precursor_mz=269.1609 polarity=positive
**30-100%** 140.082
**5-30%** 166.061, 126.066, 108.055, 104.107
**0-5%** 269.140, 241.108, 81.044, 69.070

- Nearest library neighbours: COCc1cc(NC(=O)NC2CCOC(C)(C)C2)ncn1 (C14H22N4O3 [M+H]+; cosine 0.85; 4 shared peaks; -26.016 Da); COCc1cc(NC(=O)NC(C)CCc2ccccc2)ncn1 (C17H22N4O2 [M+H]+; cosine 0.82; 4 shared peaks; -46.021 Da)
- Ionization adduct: [M+H]+
- MolecularFormula: C12H20N4O3
- RDBE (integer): 5
- What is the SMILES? COCc1ccnc(NC(=O)NC(CO)C(C)C)n1
- Instrument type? Orbitrap ID-X
- Which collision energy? 30% (normalized)
